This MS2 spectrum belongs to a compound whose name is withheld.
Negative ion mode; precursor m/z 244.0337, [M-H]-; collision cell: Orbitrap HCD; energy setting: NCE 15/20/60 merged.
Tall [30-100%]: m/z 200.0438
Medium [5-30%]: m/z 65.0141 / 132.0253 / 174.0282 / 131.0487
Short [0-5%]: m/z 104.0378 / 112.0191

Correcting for [M-H]-, the parent compound comes out at 244.0337 + 1.0073 = 245.0410 Da.
Exam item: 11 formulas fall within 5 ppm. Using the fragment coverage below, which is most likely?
C9H6F3N3O2 -1.0 ppm, 100%
C10H10F2NO2P -3.0 ppm, 85%
C6H13ClFN3O2S +3.6 ppm, 85%
C5H13FN3O3PS +4.3 ppm, 96%
C5H13FN3O3PS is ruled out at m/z 131.0487, a fragment that C9H6F3N3O2 explains as C7H5N3-.
Since C9H6F3N3O2 explains more fragment intensity than any rival, it was chosen (-1.0 ppm, RDBE 7).
Annotated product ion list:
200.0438 C8H5F3N3-, loss of carbon dioxide (CO2)
131.0487 C7H5N3-, loss of C2F3O2
Possible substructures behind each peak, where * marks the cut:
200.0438 *c1cc(C)nc2cc(C(F)(F)F)nn12
131.0487 *c1cc2nc(C)cc(*)n2n1
The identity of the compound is Cc1cc(C(=O)O)n2nc(C(F)(F)F)cc2n1, formula C9H6F3N3O2.
